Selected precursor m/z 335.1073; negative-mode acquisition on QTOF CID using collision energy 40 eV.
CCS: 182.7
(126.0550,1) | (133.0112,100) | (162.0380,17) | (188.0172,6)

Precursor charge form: [M+HCOO]-. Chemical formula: C15H18N2O2S. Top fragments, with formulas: 188.0172 C10H6NOS-, 162.0380 C9H8NS-, 133.0112 C8H5S-. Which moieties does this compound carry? alcohol; urea; benzene ring; thiophene. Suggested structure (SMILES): c1cccc2cc(CNC(=O)NC3(CCO)CC3)sc12.
